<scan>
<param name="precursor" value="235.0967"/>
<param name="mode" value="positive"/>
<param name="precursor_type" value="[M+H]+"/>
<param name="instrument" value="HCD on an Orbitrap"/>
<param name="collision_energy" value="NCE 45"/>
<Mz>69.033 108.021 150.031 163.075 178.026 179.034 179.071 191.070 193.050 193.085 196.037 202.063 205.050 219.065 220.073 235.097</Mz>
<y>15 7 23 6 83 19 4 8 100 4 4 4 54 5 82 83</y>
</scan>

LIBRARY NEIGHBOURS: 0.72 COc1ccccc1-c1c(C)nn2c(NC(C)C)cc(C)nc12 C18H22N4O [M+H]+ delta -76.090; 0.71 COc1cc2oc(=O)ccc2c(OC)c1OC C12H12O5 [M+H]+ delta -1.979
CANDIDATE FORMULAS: C13H14O4 (+0.9 ppm), C11H16F2OS (+1.8 ppm), C8H15ClN4O2 (+4.6 ppm); 6 CHNOPSFCl formulas within 5 ppm
FORMULA: C13H14O4
FRAGMENTS: 220.073 C12H12O4+; 205.050 C11H9O4+; 193.050 C10H9O4+; 191.070 C11H11O3+; 179.034 C9H7O4+; 178.026 C9H6O4+; 150.031 C8H6O3+; 69.033 C4H5O+
CLASS: Organoheterocyclic compounds > Benzopyrans > 1-benzopyrans
SMILES: COc1cc2c(c3c1C(=O)CC(C)O3)CCO2
NAME: Antibiotic LL-D253gamma
